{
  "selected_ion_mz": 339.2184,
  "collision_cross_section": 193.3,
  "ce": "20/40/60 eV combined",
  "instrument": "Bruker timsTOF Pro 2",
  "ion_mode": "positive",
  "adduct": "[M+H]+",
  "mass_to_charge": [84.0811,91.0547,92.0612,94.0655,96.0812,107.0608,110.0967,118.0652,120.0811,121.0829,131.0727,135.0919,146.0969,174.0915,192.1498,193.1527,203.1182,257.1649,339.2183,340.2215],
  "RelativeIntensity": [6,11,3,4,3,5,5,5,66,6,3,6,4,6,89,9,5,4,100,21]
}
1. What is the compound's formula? C20H26N4O
2. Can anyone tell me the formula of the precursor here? C20H27N4O+
3. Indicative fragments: 84.0811 = tetrahydropyridinium (piperidine type)
4. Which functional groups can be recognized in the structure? lactam; tertiary amine; benzene ring; piperidine; pyrazole
5. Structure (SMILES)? Cc1ccc(N2CCC(N3CCC(c4c[nH]nc4C)CC3)C2=O)cc1
